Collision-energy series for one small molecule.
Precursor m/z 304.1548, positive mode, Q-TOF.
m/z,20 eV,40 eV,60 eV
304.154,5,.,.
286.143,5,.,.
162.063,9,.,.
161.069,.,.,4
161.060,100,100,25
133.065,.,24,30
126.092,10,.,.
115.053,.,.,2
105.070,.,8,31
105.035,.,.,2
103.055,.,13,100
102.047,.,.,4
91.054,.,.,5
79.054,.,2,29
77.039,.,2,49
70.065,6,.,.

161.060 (C10H9O2+) is most intense at low collision energy but is overtaken by 103.055 (C8H7+) at high collision energy.
{"adduct": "[M+H]+", "fragments": "161.060 C10H9O2+, 133.065 C9H9O+, 105.070 C8H9+, 103.055 C8H7+, 79.054 C6H7+, 77.039 C6H5+", "formula": "C17H21NO4", "smiles": "C(=O)(O)C(C)CN(C(=O)c1ccc2c(c1)CCOC2)C1CC1", "name": "3-[N-cyclopropyl-1-(3,4-dihydro-1H-2-benzopyran-6-yl)formamido]-2-methylpropanoic acid"}
